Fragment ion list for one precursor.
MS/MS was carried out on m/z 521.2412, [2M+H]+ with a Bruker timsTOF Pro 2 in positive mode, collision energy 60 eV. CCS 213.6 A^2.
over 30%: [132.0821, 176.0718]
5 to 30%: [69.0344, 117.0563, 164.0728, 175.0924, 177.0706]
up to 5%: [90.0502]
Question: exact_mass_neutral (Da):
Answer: 260.1161
Question: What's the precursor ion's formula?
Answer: C28H33N4O6+
Question: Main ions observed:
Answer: 176.0718 C10H10NO2+; 164.0728 C9H10NO2+; 132.0821 C9H10N+
Question: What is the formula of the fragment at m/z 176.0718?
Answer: C10H10NO2+
Question: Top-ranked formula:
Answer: C14H16N2O3
Question: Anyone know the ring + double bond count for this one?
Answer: 8
Question: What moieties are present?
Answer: amide, carbamate, benzene ring
Question: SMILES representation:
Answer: c1cc(CNC(=O)C2CC2)ccc1N1CCOC1=O
